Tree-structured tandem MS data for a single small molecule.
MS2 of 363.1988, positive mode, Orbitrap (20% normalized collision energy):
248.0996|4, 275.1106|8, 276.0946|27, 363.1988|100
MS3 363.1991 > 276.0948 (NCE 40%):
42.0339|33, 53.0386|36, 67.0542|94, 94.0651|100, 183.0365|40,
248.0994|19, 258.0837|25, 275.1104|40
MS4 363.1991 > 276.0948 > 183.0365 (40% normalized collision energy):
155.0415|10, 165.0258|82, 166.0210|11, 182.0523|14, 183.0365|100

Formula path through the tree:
C19H25F2N4O+ -(C5H13N)-> C14H12F2N3O+
What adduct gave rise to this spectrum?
[M+H]+
What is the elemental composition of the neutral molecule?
C19H24F2N4O
Structure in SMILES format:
CCCC(C)NC(=O)C1CCCN(c2cnc3cc(F)c(F)cc3n2)C1
